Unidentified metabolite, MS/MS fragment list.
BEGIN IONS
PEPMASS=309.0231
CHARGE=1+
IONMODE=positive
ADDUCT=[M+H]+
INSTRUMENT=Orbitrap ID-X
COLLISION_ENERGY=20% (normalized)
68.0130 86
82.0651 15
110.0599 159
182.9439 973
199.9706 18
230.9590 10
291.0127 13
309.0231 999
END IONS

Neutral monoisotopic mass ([M+H]+): 309.0231 - 1.0073 = 308.0158 Da
The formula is C13H13BrN2O2 (-0.7 ppm, RDBE 8).
Sub-formulas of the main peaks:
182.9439 C7H4BrO+, loss of C6H10N2O
110.0599 C6H8NO+, loss of C7H6BrNO
68.0130 C3H2NO+, loss of C10H12BrNO
Answer: C13H13BrN2O2, Brc1ccccc1C(=O)NNC1=CC(=O)CCC1
